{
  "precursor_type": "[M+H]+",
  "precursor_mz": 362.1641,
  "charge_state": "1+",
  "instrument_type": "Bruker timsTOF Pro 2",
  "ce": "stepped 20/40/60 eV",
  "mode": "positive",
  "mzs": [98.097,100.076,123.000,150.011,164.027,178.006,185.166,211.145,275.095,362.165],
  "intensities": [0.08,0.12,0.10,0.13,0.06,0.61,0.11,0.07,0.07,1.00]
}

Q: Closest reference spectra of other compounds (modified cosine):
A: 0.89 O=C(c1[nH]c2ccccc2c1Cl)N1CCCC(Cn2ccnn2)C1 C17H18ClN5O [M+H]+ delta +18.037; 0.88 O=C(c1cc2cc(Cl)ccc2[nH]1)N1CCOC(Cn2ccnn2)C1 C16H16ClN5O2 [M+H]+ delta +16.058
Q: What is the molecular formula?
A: C19H24ClN3O2
Q: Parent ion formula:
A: C19H25ClN3O2+
Q: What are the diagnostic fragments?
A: 100.076 = methylene-morpholinium
Q: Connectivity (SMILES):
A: O=C(c1cc2ccc(Cl)cc2[nH]1)N1CCCC(CN2CCOCC2)C1
